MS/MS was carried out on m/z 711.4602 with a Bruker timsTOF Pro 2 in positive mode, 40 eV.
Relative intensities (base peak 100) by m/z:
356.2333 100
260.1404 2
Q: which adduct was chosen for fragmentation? [2M+H]+. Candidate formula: C21H29N3O2. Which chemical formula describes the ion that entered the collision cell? C42H59N6O4+. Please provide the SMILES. Cn1cccc1C(=O)NC12CCCC1N(C(=O)C13CCCCC1C3)CC2. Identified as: N-(1-{bicyclo[4.1.0]heptane-1-carbonyl}-octahydrocyclopenta[b]pyrrol-3a-yl)-1-methyl-1H-pyrrole-2-carboxamide.
